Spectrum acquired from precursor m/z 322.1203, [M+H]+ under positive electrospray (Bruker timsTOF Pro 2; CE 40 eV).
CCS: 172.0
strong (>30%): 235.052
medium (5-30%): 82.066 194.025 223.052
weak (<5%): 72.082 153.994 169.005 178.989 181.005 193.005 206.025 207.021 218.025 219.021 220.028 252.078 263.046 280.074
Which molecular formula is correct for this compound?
C13H18F3N3OS
Please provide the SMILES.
CC(C)N1C(=O)CN(c2ncc(C(F)(F)F)s2)CC1(C)C
